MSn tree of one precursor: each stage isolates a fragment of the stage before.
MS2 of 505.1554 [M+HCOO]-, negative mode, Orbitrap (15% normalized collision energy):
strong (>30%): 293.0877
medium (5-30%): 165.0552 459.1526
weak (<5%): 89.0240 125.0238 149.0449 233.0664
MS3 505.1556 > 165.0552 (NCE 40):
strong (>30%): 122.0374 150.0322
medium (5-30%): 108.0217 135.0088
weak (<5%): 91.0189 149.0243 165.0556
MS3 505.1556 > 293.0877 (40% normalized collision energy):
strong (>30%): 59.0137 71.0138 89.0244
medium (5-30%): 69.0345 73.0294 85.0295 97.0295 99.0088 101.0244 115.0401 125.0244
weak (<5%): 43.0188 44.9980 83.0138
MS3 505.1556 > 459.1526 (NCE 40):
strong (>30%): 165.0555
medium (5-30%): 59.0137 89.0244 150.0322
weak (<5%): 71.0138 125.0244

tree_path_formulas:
C21H29O14- -(C12H20O11)-> C9H9O3-
C21H29O14- -(C10H12O5)-> C11H17O9-
C21H29O14- -(CH2O2)-> C20H27O12-
Molecular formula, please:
C20H28O12
Class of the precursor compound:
Organic oxygen compounds / Organooxygen compounds
What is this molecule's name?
Apiopaeonoside
Can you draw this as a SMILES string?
COc1ccc(C(C)=O)c(OC2OC(COC3OCC(O)(CO)C3O)C(O)C(O)C2O)c1
Where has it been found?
Paeonia suffruticosa
